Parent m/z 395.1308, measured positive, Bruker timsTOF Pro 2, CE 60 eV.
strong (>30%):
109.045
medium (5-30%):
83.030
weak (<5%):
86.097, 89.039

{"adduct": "[M+H]+", "neutral_mass": "394.1223", "formula": "C16H19FN6O3S", "fragments": "109.045 C7H6F+", "smiles": "CC(C)(C)C(NS(=O)(=O)Cc1ccc(F)cc1)c1nc(-c2nnc[nH]2)no1"}
